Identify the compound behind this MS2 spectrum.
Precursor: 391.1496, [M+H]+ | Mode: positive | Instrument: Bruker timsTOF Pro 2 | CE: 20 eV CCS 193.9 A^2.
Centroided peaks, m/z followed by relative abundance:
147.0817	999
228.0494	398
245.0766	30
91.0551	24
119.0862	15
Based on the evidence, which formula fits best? C20H23FN2O3S
Deduced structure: O=S1(=O)CCCN1c1ccc(CNC2CCCOc3ccccc32)cc1F
